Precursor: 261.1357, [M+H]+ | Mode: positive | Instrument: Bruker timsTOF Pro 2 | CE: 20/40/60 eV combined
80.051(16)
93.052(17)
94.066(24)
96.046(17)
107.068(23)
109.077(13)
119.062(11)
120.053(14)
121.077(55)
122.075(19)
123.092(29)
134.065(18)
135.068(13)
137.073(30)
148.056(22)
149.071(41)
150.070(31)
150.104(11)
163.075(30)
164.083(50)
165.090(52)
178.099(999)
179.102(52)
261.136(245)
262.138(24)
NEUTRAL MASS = 260.1273
CANDIDATE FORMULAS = C11H21N2O3P (-2.1 ppm), C13H16N4O2 (+4.2 ppm), C13H24OS2 (+6.0 ppm), C8H16F4N4O (+9.2 ppm); 13 CHNOPSFCl formulas within 10 ppm
FORMULA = C13H16N4O2
FRAGMENTS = 178.099 C9H12N3O+; 164.083 C8H10N3O+; 149.071 C8H9N2O+; 137.073 C7H9N2O+; 121.077 C7H9N2+
SMILES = Cc1cc(CN2CCc3nn(C)c(=O)cc3C2)on1
